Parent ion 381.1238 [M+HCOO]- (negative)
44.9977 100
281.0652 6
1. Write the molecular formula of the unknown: C15H20N4O3S
2. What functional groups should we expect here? sulfone; secondary amine; benzene ring; piperidine
3. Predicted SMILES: CS(=O)(=O)c1cccc(OCc2cn(C3CCNCC3)nn2)c1
4. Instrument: Orbitrap ID-X
5. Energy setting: NCE 20%
